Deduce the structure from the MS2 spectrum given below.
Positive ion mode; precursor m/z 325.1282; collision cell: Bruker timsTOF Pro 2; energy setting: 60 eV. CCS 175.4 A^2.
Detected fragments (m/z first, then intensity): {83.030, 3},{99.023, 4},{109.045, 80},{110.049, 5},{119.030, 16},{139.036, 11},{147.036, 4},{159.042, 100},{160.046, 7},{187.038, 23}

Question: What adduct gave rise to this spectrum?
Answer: [M+H]+
Question: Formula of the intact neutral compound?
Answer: C15H15F3N4O
Question: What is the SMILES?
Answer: Cc1ccc(C(=O)Nc2nnc(C3CC3)n2C)cc1C(F)(F)F
Question: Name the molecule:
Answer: N-(5-cyclopropyl-4-methyl-4H-1,2,4-triazol-3-yl)-4-methyl-3-(trifluoromethyl)benzamide
